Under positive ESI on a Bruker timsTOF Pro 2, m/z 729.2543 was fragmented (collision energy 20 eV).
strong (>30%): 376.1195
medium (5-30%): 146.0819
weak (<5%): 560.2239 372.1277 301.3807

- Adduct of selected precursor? [2M+Na]+
- Determine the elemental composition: C18H19N5OS
- List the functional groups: urea, thioether, benzene ring, pyridine, pyrazole
- Give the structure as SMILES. c1(C)cccc(CNC(=O)Nc2c(SC)cnn2-c2ccccc2)n1
